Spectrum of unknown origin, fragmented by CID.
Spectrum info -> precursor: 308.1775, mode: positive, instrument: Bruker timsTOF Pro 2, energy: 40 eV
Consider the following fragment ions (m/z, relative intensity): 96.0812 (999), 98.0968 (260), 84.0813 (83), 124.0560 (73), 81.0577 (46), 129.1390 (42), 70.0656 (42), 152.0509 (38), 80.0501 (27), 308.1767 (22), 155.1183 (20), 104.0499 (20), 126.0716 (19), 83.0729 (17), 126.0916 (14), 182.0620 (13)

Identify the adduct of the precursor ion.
[M+H]+
State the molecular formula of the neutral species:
C16H22FN3O2
Title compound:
N'-(2-fluoro-3-methylphenyl)-N-methyl-N-[(1-methylpyrrolidin-3-yl)methyl]ethanediamide
Any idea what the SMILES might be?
N1(C)CCC(CN(C)C(=O)C(=O)Nc2cccc(C)c2F)C1
